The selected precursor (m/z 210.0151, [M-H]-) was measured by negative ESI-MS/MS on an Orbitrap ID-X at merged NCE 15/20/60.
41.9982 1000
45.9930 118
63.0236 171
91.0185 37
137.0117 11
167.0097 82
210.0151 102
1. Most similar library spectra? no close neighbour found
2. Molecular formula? C7H5N3O5
3. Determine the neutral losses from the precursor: CHNO (isocyanic acid) to 167.0097
4. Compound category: Nitrobenzenes
5. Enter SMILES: NC(=O)c1cc([N+](=O)[O-])cc([N+](=O)[O-])c1
6. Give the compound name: 3,5-Dinitrobenzamide
